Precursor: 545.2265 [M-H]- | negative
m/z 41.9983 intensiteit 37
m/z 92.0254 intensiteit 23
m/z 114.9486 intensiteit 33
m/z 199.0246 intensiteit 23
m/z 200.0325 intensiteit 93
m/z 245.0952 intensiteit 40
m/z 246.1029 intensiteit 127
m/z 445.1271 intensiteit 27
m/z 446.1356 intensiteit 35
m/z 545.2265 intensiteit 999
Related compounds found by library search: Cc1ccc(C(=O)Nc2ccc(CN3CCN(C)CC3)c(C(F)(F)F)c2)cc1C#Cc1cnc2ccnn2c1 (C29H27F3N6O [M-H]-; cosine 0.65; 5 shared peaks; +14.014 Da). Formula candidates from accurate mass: C17H40Cl2F3N8O2P (-0.6 ppm), C19H39F4N2O9P (+1.5 ppm), C30H29F3N6O (-3.1 ppm); 210 CHNOPSFCl formulas within 5 ppm. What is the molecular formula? C30H29F3N6O. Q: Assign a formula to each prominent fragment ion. 246.1029 C16H12N3-, 200.0325 C9H5F3NO-, 41.9983 CNO-. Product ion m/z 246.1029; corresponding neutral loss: C14H16F3N3O. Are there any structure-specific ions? 41.9983 = cyanate. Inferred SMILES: CCc1ccc(C(=O)Nc2cc(CN3CCN(C)CC3)cc(C(F)(F)F)c2)cc1C#Cc1cnc2ccnn2c1. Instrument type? Orbitrap ID-X, MSn scans merged into one pseudo-MS2. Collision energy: stepped or merged NCE 20/40/60.
